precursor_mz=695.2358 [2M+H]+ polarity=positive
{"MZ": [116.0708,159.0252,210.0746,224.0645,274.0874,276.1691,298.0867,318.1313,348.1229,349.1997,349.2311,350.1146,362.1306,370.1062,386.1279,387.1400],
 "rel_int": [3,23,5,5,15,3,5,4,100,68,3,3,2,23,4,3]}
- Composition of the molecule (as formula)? C13H21N3O6S
- Peak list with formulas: 116.0708 C5H10NO2+
- Best-matching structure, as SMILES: c1(C)c(S(=O)(=O)N(C)C(C(=O)OCC)C(=O)OCC)cnn1C
- MS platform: Bruker timsTOF Pro 2
- CE: stepped 20/40/60 eV
- CCS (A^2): 252.7
